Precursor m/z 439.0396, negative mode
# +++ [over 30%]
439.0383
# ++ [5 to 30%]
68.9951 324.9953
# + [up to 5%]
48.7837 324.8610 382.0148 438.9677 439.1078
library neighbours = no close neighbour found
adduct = [M-H]-
neutral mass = 440.0475
formula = C16H11ClF6N4O2
fragments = 68.9951 CF3-
smiles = Cn1c2c(c(=O)n(C)c1=O)C(C(F)(F)F)(C(F)(F)F)N=C(c1ccc(Cl)cc1)N2
instrument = Orbitrap ID-X
collision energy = NCE 20
